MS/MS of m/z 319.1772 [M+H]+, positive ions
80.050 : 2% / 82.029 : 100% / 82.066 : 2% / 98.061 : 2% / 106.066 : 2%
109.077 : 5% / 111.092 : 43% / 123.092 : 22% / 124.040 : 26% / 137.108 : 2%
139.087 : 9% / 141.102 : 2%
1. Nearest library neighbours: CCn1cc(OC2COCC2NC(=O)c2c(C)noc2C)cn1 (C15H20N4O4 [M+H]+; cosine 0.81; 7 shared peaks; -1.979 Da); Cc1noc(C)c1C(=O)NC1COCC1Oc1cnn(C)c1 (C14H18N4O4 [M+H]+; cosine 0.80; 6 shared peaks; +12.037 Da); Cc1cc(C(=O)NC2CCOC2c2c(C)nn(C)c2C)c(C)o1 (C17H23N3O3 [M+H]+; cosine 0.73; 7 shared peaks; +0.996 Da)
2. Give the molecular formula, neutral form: C16H22N4O3
3. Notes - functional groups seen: amide; pyrazole
4. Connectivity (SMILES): Cc1noc(C)c1C(=O)NC1CCOC1c1c(C)nn(C)c1C
5. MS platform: Bruker timsTOF Pro 2
6. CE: 60 eV
7. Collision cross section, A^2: 175.7
